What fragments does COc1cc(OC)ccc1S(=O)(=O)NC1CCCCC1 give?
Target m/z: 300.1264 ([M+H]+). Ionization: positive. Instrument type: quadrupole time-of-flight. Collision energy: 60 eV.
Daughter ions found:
68.9973 / 5; 77.0391 / 72 <C6H5+>; 79.0182 / 44;
82.0419 / 7; 92.0263 / 94 <C6H4O+>; 93.0339 / 9 <C6H5O+>;
94.0420 / 32 <C6H6O+>; 107.0130 / 100; 107.0494 / 9 <C7H7O+>;
110.0370 / 33; 122.0366 / 94 <C7H6O2+>; 125.0600 / 53 <C7H9O2+>
CCS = 238.8
